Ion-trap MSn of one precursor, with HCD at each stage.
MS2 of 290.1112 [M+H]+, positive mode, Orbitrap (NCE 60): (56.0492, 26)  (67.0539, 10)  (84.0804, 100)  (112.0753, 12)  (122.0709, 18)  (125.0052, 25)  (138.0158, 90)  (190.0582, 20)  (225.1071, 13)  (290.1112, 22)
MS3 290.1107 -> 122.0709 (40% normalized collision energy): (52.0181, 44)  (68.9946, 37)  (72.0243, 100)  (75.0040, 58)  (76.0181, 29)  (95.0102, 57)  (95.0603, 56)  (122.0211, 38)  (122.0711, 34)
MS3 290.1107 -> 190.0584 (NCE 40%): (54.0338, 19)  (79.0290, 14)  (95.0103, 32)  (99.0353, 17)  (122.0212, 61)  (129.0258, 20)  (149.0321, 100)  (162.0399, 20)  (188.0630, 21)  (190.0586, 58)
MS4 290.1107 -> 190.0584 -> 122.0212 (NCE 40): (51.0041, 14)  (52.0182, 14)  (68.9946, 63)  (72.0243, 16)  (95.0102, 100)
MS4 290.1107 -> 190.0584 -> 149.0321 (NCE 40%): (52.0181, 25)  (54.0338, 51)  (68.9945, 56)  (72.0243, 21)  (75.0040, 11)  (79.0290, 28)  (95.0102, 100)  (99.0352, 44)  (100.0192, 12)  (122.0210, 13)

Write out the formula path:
C12H15F3N3O2+ -(C6H7F3O2)-> C6H8N3+
C12H15F3N3O2+ -(C5H8O2)-> C7H7F3N3+ -(C2H3N)-> C5H4F3N2+
Assigned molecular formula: C12H14F3N3O2
Proposed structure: Cc1nc(N2CCCC(C(=O)O)C2)cc(C(F)(F)F)n1
